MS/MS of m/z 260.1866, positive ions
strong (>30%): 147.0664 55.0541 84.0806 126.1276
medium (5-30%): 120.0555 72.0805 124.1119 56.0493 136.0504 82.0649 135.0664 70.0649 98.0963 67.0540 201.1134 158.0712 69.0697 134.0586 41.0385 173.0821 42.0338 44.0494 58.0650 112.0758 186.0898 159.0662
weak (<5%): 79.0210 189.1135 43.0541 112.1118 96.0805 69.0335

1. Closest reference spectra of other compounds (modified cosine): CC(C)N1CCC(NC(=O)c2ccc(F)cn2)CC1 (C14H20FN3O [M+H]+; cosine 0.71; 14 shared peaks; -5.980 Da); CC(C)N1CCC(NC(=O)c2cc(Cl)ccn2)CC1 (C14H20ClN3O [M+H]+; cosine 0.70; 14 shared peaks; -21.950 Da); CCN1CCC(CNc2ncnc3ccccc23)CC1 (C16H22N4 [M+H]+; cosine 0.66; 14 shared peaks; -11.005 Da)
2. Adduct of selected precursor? [M+H]+
3. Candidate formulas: C14H21N5 (-1.4 ppm), C13H25NO4 (+3.7 ppm)
4. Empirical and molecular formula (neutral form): C14H21N5
5. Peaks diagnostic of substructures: 70.0649 = pyrrolinium (proline/pyrrolidine immonium)
6. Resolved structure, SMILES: CCCN1CCC(CNc2nccc3[nH]cnc23)C1
7. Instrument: Orbitrap ID-X
8. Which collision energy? NCE 60%
